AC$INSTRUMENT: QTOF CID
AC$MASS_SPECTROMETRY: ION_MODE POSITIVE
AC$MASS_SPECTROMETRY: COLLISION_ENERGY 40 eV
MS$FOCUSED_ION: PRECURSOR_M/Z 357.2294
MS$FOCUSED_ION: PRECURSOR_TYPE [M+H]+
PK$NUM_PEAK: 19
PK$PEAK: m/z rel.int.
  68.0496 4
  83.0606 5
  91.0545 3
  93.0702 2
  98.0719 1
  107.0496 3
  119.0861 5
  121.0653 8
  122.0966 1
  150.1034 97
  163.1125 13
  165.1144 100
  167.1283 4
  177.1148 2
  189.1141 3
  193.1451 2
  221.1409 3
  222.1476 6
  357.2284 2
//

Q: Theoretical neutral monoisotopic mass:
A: 356.2212
Q: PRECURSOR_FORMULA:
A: C20H29N4O2+
Q: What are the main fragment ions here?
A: 222.1476 C13H20NO2+; 167.1283 C8H15N4+; 165.1144 C8H13N4+; 163.1125 C11H15O+; 150.1034 C8H12N3+; 121.0653 C8H9O+; 119.0861 C9H11+; 68.0496 C4H6N+
Q: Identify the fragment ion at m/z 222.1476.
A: C13H20NO2+
Q: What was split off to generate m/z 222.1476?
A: C7H9N3
Q: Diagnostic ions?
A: 91.0545 = benzyl/tropylium
Q: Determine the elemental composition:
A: C20H28N4O2
Q: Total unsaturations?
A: 9
Q: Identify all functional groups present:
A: amide; benzene ring
Q: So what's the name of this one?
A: N-{2-ethyl-5H,6H,7H,8H-[1,2,4]triazolo[1,5-a]pyridin-8-yl}-2-[3-(propan-2-yl)phenoxy]propanamide
Q: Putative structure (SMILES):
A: CCc1nc2n(n1)CCCC2NC(=O)C(C)Oc1cccc(C(C)C)c1
